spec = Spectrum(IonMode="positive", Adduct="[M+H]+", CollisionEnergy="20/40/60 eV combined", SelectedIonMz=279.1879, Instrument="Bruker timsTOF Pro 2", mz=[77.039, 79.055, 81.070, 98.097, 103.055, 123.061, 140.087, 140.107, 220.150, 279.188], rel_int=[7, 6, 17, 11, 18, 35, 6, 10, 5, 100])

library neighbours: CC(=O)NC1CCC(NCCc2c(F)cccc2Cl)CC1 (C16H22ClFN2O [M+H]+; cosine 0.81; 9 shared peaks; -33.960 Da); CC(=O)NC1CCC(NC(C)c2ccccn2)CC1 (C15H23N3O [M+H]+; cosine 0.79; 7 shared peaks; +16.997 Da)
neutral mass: 278.1794
formula: C16H23FN2O
precursor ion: C16H24FN2O+
fragments: 220.150 C14H19FN+; 140.107 C8H14NO+; 140.087 C8H11FN+; 123.061 C8H8F+; 103.055 C8H7+; 98.097 C6H12N+; 81.070 C6H9+
smiles: CC(=O)NC1CCC(NCCc2ccc(F)cc2)CC1
